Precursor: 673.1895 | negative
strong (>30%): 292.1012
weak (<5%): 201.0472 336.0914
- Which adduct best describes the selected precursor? [2M-H]-
- Which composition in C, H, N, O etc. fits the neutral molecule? C16H19NO5S
- Elemental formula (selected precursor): C32H37N2O10S2-
- Determine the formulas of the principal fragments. 292.1012 C15H18NO3S-
- DBE: 8
- Key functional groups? carboxylic acid; sulfonamide; benzene ring
- Any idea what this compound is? 2-[4-({4-oxatricyclo[4.2.1.0,3,7]nonan-2-yl}sulfamoyl)phenyl]acetic acid
- Report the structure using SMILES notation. C12COC3C1CC(C2)C3NS(=O)(=O)c1ccc(CC(=O)O)cc1
- MS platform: Bruker timsTOF Pro 2
- CE: 40 eV
- Collision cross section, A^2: 240.6
